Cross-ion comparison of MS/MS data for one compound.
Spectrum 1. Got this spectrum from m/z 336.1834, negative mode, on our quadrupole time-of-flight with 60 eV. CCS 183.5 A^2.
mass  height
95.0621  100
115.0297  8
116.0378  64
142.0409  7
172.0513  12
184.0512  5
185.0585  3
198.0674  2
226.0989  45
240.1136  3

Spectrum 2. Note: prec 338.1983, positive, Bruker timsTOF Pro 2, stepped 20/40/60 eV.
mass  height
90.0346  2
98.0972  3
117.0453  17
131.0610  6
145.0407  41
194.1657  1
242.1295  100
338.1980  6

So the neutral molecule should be 337.1907 from 336.1834 as [M-H]-, 337.1910 from 338.1983 as [M+H]+.
Suggest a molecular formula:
C19H23N5O
Q: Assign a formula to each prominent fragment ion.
from the [M-H]- precursor, 226.0989 C13H12N3O-, 172.0513 C9H6N3O-, 116.0378 C7H4N2-, 115.0297 C7H3N2-, 95.0621 C5H7N2-
Suggested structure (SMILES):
Cc1cc(C)n(CC2CCCCN2C(=O)c2ccc3[nH]cnc3c2)n1
